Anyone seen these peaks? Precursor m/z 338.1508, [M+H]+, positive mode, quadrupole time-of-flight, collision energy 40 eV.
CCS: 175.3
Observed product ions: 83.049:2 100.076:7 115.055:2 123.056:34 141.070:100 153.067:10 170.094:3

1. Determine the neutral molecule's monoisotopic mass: 337.1426
2. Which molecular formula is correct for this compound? C19H19N3O3
3. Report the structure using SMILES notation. C1CC(NC(=O)Cc2ccc3ccccc3c2)(c2ncon2)CCO1
